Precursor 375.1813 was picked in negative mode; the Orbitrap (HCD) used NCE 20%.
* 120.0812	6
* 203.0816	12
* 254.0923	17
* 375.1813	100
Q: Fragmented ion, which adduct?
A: [M-H]-
Q: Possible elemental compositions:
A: C12H30FN4O6P (-0.3 ppm), C17H32F4S2 (+1.1 ppm), C22H24N4O2 (-3.6 ppm), C13H26FN8O2P (-3.9 ppm), C11H29FN6O5S (-4.9 ppm); 37 CHNOPSFCl formulas within 5 ppm
Q: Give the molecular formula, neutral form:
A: C22H24N4O2
Q: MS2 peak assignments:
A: 254.0923 C14H12N3O2-; 203.0816 C11H11N2O2-; 120.0812 C8H10N-
Q: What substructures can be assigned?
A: amide; benzene ring; pyrazole
Q: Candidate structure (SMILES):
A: Cc1cccc(C)c1NC(=O)CNC(=O)c1cnn(Cc2ccccc2)c1C
